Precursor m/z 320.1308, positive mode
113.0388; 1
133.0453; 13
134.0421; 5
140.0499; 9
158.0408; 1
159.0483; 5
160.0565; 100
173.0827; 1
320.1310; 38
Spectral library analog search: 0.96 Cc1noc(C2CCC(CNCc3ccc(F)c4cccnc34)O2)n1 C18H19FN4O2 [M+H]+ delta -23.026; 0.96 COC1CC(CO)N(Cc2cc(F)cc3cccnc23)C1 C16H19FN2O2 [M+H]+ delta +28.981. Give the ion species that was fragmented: [M+H]+. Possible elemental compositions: C18H14FN5 (+0.6 ppm), C10H21N7OS2 (-4.3 ppm), C13H17N7OS (+6.2 ppm), C20H17NO3 (+8.4 ppm), C18H19F2NS (+9.1 ppm); 40 CHNOPSFCl formulas within 10 ppm. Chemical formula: C18H14FN5. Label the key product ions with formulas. 160.0565 C10H7FN+, 159.0483 C10H6FN+, 140.0499 C10H6N+. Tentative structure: Fc1cc(CNc2cccc(-c3nnc[nH]3)c2)c2ncccc2c1. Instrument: Bruker timsTOF Pro 2. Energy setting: stepped 20/40/60 eV. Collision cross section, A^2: 173.7.
